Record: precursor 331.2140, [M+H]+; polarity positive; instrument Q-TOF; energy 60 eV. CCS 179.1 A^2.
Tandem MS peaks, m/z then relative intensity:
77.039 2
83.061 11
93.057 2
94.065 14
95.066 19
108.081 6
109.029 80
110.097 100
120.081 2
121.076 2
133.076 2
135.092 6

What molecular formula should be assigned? C18H26N4O2. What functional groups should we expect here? amide, tertiary amine, piperidine, furan, imidazole. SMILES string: c1(C)occc1C(=O)N(C)CC1CCCN(C)C1c1cncn1C. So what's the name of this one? N,2-dimethyl-N-{[(2R,3S)-1-methyl-2-(1-methyl-1H-imidazol-5-yl)piperidin-3-yl]methyl}furan-3-carboxamide.
